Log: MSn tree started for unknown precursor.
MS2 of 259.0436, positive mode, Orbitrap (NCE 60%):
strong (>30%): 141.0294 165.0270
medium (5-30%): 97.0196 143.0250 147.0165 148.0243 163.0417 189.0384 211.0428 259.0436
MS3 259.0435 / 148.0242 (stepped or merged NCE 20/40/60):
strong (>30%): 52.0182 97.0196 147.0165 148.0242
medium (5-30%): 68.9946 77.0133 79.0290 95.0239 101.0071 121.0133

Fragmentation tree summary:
C9H6F3N4O2+, minus C4H3N2O2 gives C5H3F3N2+
Adduct	[M+H]+
Formula	C9H5F3N4O2
Smiles	O=C(O)c1ccn(-c2nccc(C(F)(F)F)n2)n1
